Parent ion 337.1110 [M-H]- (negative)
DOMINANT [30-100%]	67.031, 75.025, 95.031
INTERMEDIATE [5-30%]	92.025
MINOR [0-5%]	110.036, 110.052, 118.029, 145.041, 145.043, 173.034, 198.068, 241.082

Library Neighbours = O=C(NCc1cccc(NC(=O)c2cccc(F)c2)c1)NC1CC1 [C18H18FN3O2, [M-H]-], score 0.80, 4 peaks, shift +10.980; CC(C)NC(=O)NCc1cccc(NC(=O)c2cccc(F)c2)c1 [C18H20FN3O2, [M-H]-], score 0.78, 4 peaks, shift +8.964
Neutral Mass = 338.1179
Candidate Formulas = C18H15FN4O2 (+1.1 ppm), C10H16F6N4O2 (+1.6 ppm), C8H21F2N4O6P (+4.7 ppm), C13H13F3N8 (-9.6 ppm); 72 CHNOPSFCl formulas within 10 ppm
Formula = C18H15FN4O2
Precursor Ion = C18H14FN4O2-
Smiles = O=C(NCc1cccc(NC(=O)c2cccc(F)c2)c1)c1cn[nH]c1
Name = N-{[3-(3-fluorobenzamido)phenyl]methyl}-1H-pyrazole-4-carboxamide
Instrument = Bruker timsTOF Pro 2
Collision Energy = 60 eV
Ccs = 179.4
